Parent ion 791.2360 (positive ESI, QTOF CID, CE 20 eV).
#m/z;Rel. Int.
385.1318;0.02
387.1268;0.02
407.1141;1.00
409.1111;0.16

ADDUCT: [2M+Na]+
NEUTRAL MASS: 384.1241
FORMULA: C21H21ClN2O3
